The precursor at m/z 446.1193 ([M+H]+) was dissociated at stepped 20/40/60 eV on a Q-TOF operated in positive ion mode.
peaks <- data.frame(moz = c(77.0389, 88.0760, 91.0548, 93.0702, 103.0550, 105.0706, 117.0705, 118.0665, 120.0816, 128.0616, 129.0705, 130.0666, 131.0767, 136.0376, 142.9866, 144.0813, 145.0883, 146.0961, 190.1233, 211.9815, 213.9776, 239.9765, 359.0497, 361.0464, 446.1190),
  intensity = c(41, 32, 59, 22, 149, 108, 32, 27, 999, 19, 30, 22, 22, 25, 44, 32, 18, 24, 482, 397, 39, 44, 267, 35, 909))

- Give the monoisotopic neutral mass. 445.1106
- Formula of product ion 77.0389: C6H5+
- Neutral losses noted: C4H9NO (morpholine) to 359.0497
- What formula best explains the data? C19H22F3N3O2S2
- List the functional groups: amide, tertiary amine, thioether, benzene ring, morpholine, thiazole, trifluoromethyl
- Structure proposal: c1cccc(C(CN2CCOCC2)NC(=O)Cc2sc(SC(F)(F)F)nc2C)c1
